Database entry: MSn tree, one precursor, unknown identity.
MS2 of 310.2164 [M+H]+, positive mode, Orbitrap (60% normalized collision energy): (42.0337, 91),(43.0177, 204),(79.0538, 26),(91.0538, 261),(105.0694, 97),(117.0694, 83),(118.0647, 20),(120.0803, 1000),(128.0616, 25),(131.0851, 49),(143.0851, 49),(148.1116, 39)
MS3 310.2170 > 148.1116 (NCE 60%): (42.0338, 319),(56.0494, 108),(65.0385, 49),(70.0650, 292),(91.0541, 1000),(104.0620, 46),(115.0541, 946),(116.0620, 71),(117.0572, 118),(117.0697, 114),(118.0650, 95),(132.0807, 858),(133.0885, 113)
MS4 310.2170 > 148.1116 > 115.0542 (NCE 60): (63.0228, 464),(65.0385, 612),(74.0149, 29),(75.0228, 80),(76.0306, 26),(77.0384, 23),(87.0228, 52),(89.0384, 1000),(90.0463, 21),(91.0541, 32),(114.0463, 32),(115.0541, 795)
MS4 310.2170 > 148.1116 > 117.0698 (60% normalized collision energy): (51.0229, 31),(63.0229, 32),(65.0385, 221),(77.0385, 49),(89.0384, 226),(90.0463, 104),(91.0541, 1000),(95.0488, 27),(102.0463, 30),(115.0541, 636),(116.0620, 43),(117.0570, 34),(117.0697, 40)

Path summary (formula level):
C21H28NO+ -(C11H14O)-> C10H14N+ -(CH7N)-> C9H7+
C21H28NO+ -(C11H14O)-> C10H14N+ -(CH5N)-> C9H9+
{"formula": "C21H27NO", "smiles": "CC1C(c2ccccc2)N(C)C(c2ccccc2)C(C)C1(C)O"}
